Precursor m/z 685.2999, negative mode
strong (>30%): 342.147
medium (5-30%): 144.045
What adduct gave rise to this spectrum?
[2M-H]-
Which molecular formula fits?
C18H21N3O4
Interpreted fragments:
342.147 C18H20N3O4-, 144.045 C9H6NO-
Q: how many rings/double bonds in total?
10
Notes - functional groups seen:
amide; methoxy; benzene ring; pyridine; pyrrolidine
Structure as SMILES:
CNC(=O)C1(COC)CCCN1C(=O)c1cc(=O)c2ccccc2[nH]1
Instrument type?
Bruker timsTOF Pro 2
Which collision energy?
40 eV
CCS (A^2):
262.8
